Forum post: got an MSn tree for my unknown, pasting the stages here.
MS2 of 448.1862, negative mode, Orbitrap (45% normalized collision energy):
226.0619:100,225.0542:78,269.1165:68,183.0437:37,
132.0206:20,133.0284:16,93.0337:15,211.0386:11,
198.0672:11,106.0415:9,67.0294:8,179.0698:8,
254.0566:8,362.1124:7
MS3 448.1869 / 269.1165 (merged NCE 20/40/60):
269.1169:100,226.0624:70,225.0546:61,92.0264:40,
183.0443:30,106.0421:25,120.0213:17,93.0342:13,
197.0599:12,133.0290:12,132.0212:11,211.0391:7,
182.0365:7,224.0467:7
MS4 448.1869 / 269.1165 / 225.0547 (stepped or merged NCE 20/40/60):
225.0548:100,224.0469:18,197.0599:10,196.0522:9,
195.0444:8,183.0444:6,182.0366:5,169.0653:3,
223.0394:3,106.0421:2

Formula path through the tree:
C25H26N3O5-, minus C10H11O3 gives C15H15N3O2-, minus C3H8 gives C12H7N3O2-
- Note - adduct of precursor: [M-H]-
- Neutral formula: C25H27N3O5
- Best-matching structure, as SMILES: CCCOc1ccc(C(O)=C2C(=O)C(=O)N(CCCn3ccnc3)C2c2ccc(C)o2)cc1
